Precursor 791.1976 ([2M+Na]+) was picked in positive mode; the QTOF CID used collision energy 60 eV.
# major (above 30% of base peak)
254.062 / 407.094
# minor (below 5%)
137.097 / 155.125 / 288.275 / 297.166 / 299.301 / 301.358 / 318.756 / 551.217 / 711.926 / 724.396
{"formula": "C16H15F3N4O4", "smiles": "Cc1c(C(=O)N2CCOC(C(=O)O)C2)cnn1-c1ccc(C(F)(F)F)cn1"}
